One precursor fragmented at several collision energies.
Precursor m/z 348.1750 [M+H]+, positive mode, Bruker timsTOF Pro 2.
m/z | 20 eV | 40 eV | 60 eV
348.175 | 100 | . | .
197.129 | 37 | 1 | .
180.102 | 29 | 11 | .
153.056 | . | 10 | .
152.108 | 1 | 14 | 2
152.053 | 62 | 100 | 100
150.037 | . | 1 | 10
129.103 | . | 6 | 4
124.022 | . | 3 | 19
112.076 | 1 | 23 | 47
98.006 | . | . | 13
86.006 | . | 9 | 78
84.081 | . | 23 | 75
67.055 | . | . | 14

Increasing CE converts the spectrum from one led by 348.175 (C18H26N3O2S+) to one led by 152.053 (C8H10NS+).
FRAGMENTS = 197.129 C10H17N2O2+; 180.102 C10H14NO2+; 152.108 C9H14NO+; 152.053 C8H10NS+; 124.022 C6H6NS+; 112.076 C6H10NO+; 98.006 C4H4NS+; 86.006 C3H4NS+
FORMULA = C18H25N3O2S
SMILES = O=C(NC1(c2nccs2)CCCC1)C1CCCN(C(=O)C2CC2)C1
NAME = 1-cyclopropanecarbonyl-N-[1-(1,3-thiazol-2-yl)cyclopentyl]piperidine-3-carboxamide
